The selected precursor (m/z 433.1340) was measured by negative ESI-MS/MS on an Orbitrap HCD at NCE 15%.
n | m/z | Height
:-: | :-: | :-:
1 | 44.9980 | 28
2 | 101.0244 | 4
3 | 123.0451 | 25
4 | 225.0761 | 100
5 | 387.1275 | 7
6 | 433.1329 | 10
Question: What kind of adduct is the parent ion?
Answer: [M+HCOO]-
Question: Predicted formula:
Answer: C17H24O10
Question: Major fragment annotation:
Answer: 387.1275 C17H23O10-; 225.0761 C11H13O5-; 123.0451 C7H7O2-; 101.0244 C4H5O3-; 44.9980 CHO2-
Question: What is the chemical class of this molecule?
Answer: Terpene glycosides
Question: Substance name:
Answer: Geniposide
Question: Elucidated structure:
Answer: C1(O)C(CO)OC(OC2OC=C(C(=O)OC)C3CC=C(CO)C23)C(O)C1O
Question: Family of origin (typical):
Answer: Rubiaceae
